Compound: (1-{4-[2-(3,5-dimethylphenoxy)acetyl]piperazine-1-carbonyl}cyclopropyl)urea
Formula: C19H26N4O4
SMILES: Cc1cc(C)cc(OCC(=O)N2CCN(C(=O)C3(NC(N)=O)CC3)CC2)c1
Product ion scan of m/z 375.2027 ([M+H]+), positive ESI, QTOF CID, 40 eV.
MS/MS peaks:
Strong [over 30%]: 99.0557 [C4H7N2O+] 99.0919 [C5H11N2+] 135.0813 [C9H11O+] 249.1610 [C14H21N2O2+]
Medium [5 to 30%]: 87.0921 [C4H11N2+] 105.0704 [C8H9+] 127.0510 [C5H7N2O2+] 206.1186 [C12H16NO2+]
Collision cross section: 179.5
